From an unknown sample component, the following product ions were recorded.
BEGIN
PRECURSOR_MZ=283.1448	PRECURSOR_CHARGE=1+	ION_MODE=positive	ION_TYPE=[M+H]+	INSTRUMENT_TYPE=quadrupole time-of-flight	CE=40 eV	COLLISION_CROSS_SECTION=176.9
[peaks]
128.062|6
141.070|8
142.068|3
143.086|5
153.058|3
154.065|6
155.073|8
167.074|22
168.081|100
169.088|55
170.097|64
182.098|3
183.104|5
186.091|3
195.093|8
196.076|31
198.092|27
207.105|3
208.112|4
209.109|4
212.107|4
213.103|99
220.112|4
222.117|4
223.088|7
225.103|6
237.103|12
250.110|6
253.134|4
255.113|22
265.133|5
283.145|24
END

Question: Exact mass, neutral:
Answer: 282.1368
Question: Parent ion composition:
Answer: C17H19N2O2+
Question: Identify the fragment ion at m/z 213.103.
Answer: C13H13N2O+
Question: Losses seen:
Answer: C2H4 (ethylene) to 255.113
Question: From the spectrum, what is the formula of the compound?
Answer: C17H18N2O2
Question: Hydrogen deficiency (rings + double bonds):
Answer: 10
Question: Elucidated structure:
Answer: Cc1cccc(-c2cncc(C(=O)NC3CCOC3)c2)c1
